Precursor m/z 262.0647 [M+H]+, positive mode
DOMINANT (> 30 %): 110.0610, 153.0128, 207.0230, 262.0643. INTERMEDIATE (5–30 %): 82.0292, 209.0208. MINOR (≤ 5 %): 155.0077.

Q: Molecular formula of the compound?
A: C12H11N3O2S
Q: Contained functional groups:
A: amide; thiophene; pyrimidine; alkyne
Q: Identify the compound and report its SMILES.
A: C#CCNC(=O)CCn1cnc2sccc2c1=O
Q: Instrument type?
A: Bruker timsTOF Pro 2
Q: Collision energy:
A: 20 eV
Q: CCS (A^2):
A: 157.9
